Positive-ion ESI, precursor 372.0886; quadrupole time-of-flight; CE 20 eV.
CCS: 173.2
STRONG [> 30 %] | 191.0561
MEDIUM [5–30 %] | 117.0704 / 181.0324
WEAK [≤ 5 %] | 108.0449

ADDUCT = [M+H]+
FORMULA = C17H16F3NO3S
FRAGMENTS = 117.0704 C9H9+
RDBE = 9
NAME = N-[2-(2,2,2-trifluoroethoxy)phenyl]-2,3-dihydro-1H-indene-5-sulfonamide
SMILES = O=S(=O)(Nc1ccccc1OCC(F)(F)F)c1ccc2c(c1)CCC2
